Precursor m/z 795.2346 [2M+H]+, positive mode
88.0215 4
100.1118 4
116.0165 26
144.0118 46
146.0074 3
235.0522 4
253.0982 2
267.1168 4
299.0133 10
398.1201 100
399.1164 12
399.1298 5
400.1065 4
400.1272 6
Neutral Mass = 397.1130
Formula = C17H23N3O4S2
Fragments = 398.1201 C17H24N3O4S2+; 144.0118 C5H6NO2S+; 116.0165 C4H6NOS+
Smiles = CC1CCN(S(=O)(=O)c2ccc(NC(=O)CN3CSCC3=O)cc2)CC1
Instrument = Bruker timsTOF Pro 2
Collision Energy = 20/40/60 eV combined
Ccs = 276.1
